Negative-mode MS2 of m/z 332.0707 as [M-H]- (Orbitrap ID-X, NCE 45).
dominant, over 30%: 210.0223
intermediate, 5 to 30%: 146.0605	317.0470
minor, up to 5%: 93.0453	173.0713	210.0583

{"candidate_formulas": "C18H12ClN5 (-0.4 ppm), C15H15N3O4S (-1.1 ppm), C10H22Cl2N3O3P (+1.2 ppm), C12H13F2N3O6 (+2.2 ppm), C15H12F5NO2 (-2.5 ppm); 38 CHNOPSFCl formulas within 5 ppm", "formula": "C15H15N3O4S", "fragments": "317.0470 C14H11N3O4S-; 210.0223 C9H8NO3S-; 146.0605 C9H8NO-", "name": "N-(6-methoxypyridin-3-yl)-1-methyl-2-oxo-2,3-dihydro-1H-indole-5-sulfonamide", "smiles": "COc1ccc(NS(=O)(=O)c2ccc3c(c2)CC(=O)N3C)cn1"}
